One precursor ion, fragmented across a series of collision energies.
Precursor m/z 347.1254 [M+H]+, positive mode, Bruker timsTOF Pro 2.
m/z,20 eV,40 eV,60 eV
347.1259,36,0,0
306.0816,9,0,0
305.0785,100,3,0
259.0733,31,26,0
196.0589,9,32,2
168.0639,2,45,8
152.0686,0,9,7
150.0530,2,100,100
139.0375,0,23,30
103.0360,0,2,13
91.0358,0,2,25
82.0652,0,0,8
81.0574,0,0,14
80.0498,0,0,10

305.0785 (C9H16F3N2O4S+) is most intense at low collision energy but is overtaken by 150.0530 (C6H7F3N+) at high collision energy.
{"fragments": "305.0785 C9H16F3N2O4S+, 259.0733 C8H14F3N2O2S+, 168.0639 C6H9F3NO+, 150.0530 C6H7F3N+, 103.0360 C5H5F2+, 91.0358 C4H5F2+, 81.0574 C5H7N+", "formula": "C12H21F3N2O4S", "smiles": "CC(C)OC(=O)CN1CC(C(F)(F)F)C(S(=O)(=O)N(C)C)C1"}
